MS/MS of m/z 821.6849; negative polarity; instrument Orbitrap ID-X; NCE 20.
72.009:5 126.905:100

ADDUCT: [M+HCOO]-
FORMULA: C15H11I4NO4
FRAGMENTS: 126.905 I-, 72.009 C2H2NO2-
DIAGNOSTIC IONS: 126.905 = iodide
CLASS: Carboxylic acids and derivatives / Amino acids, peptides, and analogues
SMILES: Ic1cc(Oc2c(I)cc(CC(N)C(=O)O)cc2I)cc(I)c1O
NAME: L-thyroxine
REPORTED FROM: Homo sapiens
